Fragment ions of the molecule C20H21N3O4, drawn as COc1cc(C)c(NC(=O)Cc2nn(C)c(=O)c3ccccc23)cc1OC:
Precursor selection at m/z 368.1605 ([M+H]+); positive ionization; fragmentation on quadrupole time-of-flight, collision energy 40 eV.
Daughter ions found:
HIGH | 173.072 [C10H9N2O+]
MID | 145.053 [C9H7NO+]	145.077 [C9H9N2+]	146.061 [C9H8NO+]	155.061 [C10H7N2+]	168.103 [C9H14NO2+]	201.067 [C11H9N2O2+]
LOW | 144.045 [C9H6NO+]
Collision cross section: 191.5
